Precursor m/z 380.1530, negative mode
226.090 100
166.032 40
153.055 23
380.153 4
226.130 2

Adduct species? [M-H]-. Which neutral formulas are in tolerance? C19H27NO5S (-1.9 ppm), C11H26ClF2N5O5 (+3.2 ppm), C15H20F5N5O (+3.9 ppm), C19H25ClFN3O2 (-4.3 ppm), C16H28FNO6S (-4.9 ppm); 41 CHNOPSFCl formulas within 5 ppm. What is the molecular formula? C19H27NO5S. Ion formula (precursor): C19H26NO5S-. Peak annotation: 226.090 C11H16NO2S-; 166.032 C8H8NOS-; 153.055 C8H9O3-. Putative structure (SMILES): CCc1c(C)sc(NC(=O)C2CCCCC2C(=O)O)c1C(=O)OC(C)C. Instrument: Orbitrap ID-X. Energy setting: NCE 20.
